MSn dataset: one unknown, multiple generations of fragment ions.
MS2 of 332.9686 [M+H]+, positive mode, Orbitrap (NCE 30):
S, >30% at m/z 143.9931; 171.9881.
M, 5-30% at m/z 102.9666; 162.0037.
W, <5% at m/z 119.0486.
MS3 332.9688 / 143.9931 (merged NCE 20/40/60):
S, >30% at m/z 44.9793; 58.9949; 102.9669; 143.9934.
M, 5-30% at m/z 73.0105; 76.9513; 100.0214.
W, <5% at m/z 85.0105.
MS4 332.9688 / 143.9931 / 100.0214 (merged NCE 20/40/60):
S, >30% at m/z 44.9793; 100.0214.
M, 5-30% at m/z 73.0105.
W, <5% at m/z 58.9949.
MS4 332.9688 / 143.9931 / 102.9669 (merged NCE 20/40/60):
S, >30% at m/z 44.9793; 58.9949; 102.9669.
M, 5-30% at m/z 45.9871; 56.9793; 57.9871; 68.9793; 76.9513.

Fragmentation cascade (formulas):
C12H11Cl2N2OS2+, minus C7H5Cl2NO gives C5H6NS2+, minus CS gives C4H6NS+
C12H11Cl2N2OS2+, minus C7H5Cl2NO gives C5H6NS2+, minus C2H3N gives C3H3S2+
Proposed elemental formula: C12H10Cl2N2OS2. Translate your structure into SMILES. Cc1csc(SCC(=O)Nc2c(Cl)cccc2Cl)n1.
